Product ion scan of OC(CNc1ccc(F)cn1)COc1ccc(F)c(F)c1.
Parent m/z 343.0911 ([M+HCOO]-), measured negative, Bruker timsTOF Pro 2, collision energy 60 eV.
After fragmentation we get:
STRONG (over 30%): 129.0159 [C6H3F2O-]. MEDIUM (5 to 30%): 109.0105	89.0038 [C6HO-].
